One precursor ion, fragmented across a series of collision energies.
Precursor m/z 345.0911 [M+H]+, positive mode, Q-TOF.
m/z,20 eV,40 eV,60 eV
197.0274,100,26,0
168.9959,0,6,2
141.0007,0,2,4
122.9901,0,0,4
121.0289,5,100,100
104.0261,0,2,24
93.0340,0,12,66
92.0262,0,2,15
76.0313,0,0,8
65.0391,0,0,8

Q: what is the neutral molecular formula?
C17H16N2O4S
Structure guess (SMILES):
n1oc(-c2ccc(S(=O)(=O)CC)cc2)nc1-c1ccccc1OC
Proposed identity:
5-[4-(ethanesulfonyl)phenyl]-3-(2-methoxyphenyl)-1,2,4-oxadiazole
